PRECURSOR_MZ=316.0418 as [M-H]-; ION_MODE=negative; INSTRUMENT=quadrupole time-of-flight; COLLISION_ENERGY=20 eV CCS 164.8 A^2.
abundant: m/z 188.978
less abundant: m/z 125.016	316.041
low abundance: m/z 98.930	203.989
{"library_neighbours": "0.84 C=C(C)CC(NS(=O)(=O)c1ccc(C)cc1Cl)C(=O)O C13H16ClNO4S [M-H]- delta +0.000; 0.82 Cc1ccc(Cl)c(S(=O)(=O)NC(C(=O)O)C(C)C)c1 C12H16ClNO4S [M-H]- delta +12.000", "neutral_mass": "317.0489", "candidate_formulas": "C13H16ClNO4S (+0.7 ppm), C9H6F3N7O3 (+2.1 ppm), C10H17ClFNO5S (-2.9 ppm), C14H8F5NO2 (+4.9 ppm), C11H7N7O5 (-5.6 ppm); 72 CHNOPSFCl formulas within 10 ppm", "formula": "C13H16ClNO4S", "precursor_ion": "C13H15ClNO4S-", "fragments": "188.978 C7H6ClO2S-, 125.016 C7H6Cl-", "smiles": "Cc1ccc(Cl)c(S(=O)(=O)N2CCCC2(C)C(=O)O)c1"}
